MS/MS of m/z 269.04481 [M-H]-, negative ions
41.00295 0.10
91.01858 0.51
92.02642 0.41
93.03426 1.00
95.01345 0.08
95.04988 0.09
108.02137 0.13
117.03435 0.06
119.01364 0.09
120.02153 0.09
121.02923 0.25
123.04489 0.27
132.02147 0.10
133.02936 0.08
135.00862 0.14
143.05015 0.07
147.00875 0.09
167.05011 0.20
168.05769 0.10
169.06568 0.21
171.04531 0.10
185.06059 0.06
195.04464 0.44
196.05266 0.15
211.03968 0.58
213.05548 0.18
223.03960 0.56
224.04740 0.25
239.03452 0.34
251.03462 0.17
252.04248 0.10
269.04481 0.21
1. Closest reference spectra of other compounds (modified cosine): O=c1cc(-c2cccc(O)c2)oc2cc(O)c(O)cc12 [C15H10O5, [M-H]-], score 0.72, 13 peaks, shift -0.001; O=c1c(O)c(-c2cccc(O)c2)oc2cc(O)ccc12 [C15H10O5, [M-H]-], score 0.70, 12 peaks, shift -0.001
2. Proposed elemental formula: C15H10O5
3. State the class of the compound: Flavones
4. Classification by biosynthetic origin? Shikimates and Phenylpropanoids > Flavonoids
5. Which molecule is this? 3,7,4'-Trihydroxyflavone
6. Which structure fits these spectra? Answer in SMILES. O=c1c(O)c(-c2ccc(O)cc2)oc2cc(O)ccc12
7. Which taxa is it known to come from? Pterocarpus marsupium, Dorycnium pentaphyllum, Baptisia simplicifolia and 2 more
8. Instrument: Orbitrap ID-X
9. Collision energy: NCE 60%
